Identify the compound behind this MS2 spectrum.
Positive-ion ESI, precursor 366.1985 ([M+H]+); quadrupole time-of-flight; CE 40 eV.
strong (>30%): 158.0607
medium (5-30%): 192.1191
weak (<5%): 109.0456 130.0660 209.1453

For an [M+H]+ ion, the uncharged species has mass 366.1985 - 1.0073 = 365.1912 Da.
Taking C22H24FN3O from the 42 candidates at 10 ppm (+2.4 ppm error, RDBE 12).
Explaining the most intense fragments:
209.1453 C12H18FN2+, loss of C10H7NO
192.1191 C12H15FN+, loss of C10H10N2O
158.0607 C10H8NO+, loss of C12H17FN2
109.0456 C7H6F+, loss of C15H19N3O; fluorobenzyl
Which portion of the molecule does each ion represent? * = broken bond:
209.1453 *NC1CCN(Cc2ccccc2F)CC1
192.1191 *C1CCN(Cc2ccccc2F)CC1
158.0607 *C(=O)c1c(C)[nH]c2ccccc12
109.0456 *Cc1ccccc1F
Output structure Cc1[nH]c2ccccc2c1C(=O)NC1CCN(Cc2ccccc2F)CC1, formula C22H24FN3O.
